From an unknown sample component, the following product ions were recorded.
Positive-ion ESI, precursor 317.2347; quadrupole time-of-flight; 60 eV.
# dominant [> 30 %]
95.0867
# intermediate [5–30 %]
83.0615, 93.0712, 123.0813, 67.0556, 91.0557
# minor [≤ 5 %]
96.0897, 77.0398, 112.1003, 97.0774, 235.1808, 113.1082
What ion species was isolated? [M+H]+. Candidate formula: C18H28N4O. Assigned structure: CCN1CCN(C(=O)C2=CCCCCC2)CC1c1nccn1C. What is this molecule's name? 4-(cyclohept-1-ene-1-carbonyl)-1-ethyl-2-(1-methyl-1H-imidazol-2-yl)piperazine.
